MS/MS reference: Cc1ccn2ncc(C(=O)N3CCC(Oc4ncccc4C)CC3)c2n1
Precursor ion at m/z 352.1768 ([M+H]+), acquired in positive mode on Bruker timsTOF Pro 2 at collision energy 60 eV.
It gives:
78.035	34	C5H4N+
105.045	136
132.056	165	C7H6N3+
160.051	999	C8H6N3O+
